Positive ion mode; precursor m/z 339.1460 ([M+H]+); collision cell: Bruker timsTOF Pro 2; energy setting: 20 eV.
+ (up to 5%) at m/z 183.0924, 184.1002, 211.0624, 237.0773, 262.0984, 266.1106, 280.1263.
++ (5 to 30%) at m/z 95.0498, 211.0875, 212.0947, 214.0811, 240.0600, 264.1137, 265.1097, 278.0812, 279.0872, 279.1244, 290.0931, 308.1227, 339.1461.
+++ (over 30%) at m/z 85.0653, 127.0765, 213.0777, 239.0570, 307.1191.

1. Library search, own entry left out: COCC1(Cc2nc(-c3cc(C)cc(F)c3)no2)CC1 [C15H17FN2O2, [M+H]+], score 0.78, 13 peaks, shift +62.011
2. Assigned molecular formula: C18H18N4O3
3. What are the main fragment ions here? 307.1191 C17H15N4O2+; 239.0570 C12H7N4O2+; 213.0777 C11H9N4O+
4. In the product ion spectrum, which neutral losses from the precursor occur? CH4O (methanol) to 307.1191
5. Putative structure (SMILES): COCC1(Cc2nc(-c3ccc(Oc4ncccn4)cc3)no2)CC1
6. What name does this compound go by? 2-[4-(5-{[1-(methoxymethyl)cyclopropyl]methyl}-1,2,4-oxadiazol-3-yl)phenoxy]pyrimidine
